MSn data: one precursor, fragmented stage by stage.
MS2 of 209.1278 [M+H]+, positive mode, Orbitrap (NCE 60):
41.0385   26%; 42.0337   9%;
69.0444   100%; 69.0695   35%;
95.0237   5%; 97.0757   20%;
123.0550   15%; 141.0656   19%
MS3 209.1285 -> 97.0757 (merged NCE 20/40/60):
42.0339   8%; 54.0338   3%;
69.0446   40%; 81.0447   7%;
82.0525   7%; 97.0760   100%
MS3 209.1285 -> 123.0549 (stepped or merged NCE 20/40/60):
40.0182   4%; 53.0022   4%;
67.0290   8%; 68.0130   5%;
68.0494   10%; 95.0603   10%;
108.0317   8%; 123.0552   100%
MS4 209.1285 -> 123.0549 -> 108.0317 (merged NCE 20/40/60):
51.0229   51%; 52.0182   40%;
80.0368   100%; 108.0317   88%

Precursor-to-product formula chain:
C11H17N2O2+ -(C6H8O2)-> C5H9N2+
C11H17N2O2+ -(C5H10O)-> C6H7N2O+ -(CH3)-> C5H4N2O+
formula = C11H16N2O2
smiles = CCc1c(C(=O)O)cnn1C1CCCC1
